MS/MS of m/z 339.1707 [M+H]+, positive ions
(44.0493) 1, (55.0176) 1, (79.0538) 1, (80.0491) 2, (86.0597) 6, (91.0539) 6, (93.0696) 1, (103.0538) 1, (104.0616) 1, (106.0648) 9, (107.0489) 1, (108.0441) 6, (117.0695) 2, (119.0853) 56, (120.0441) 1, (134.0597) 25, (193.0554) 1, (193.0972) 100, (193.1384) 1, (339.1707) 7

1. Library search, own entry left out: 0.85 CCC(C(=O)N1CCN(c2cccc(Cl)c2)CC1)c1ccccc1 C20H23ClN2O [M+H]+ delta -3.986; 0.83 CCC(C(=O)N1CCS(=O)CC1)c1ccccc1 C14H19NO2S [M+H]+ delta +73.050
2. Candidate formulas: C20H22N2O3 (+1.1 ppm), C18H24F2N2S (+1.8 ppm), C17H26ClF3O (+2.9 ppm), C17H29ClF2S (-3.6 ppm); 22 CHNOPSFCl formulas within 5 ppm
3. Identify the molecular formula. C20H22N2O3
4. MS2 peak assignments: 193.0972 C10H13N2O2+, 134.0597 C8H8NO+, 119.0853 C9H11+, 108.0441 C6H6NO+, 106.0648 C7H8N+, 91.0539 C7H7+, 86.0597 C4H8NO+
5. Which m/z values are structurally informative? 91.0539 = benzyl/tropylium
6. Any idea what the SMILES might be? CNC(=O)C1CN(C(=O)Cc2cc(C)ccc2C)c2ccccc2O1
7. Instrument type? Orbitrap ID-X
8. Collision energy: stepped or merged NCE 15/20/60
